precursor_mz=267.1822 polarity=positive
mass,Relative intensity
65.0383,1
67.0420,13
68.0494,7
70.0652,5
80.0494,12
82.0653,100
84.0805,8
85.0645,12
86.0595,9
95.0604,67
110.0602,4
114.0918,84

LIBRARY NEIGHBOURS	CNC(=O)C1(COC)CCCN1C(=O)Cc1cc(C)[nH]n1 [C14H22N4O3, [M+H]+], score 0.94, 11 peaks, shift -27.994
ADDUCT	[M+H]+
FORMULA	C13H22N4O2
FRAGMENTS	114.0918 C6H12NO+; 95.0604 C5H7N2+; 86.0595 C4H8NO+; 85.0645 C5H9O+; 84.0805 C5H10N+; 82.0653 C5H8N+; 80.0494 C5H6N+; 67.0420 C4H5N+
GROUPS	amide; methoxy; tertiary amine; pyrrolidine; imidazole
SMILES	CNC(=O)C1(COC)CCCN1Cc1nc(C)c[nH]1
NAME	2-(methoxymethyl)-N-methyl-1-[(4-methyl-1H-imidazol-2-yl)methyl]pyrrolidine-2-carboxamide
INSTRUMENT	Bruker timsTOF Pro 2
COLLISION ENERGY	60 eV
CCS	160.9
